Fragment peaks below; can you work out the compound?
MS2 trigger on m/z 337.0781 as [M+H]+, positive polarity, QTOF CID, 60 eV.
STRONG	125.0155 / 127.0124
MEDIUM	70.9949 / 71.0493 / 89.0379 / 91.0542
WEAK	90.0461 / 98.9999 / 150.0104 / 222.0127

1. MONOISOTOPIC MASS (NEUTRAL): 336.0699
2. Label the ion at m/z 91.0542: C7H7+
3. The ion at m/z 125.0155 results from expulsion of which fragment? C9H12N2O2S
4. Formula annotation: C16H17ClN2O2S
5. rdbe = 9
6. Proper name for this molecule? (2R)-N-({2-[(4-chlorophenyl)methyl]-1,3-thiazol-4-yl}methyl)oxolane-2-carboxamide
7. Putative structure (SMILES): O=C(NCc1csc(Cc2ccc(Cl)cc2)n1)C1CCCO1
